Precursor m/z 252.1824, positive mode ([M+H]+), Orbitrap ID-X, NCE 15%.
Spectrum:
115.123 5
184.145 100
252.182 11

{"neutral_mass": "251.1746", "formula": "C12H21N5O", "fragments": "184.145 C9H18N3O+; 115.123 C6H15N2+", "rdbe": "5", "smiles": "CCN1CCN(C(=O)NCCn2ccnc2)CC1"}
